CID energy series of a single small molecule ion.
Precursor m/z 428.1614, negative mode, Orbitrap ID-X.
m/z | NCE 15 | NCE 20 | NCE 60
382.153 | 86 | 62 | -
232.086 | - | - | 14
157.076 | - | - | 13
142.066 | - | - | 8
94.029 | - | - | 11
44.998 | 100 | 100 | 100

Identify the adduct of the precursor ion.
[M+HCOO]-
Empirical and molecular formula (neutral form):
C24H21N3O2
Identify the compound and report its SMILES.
Cc1cc(NC(=O)c2cccn(Cc3ccccc3C)c2=O)c2ccccc2n1
